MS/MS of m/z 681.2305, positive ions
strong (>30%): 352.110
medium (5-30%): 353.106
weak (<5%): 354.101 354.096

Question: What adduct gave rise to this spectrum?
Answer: [2M+Na]+
Question: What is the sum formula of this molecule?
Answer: C17H19N3O2S
Question: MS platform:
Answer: Bruker timsTOF Pro 2
Question: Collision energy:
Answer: 20 eV
Question: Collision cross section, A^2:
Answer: 266.5
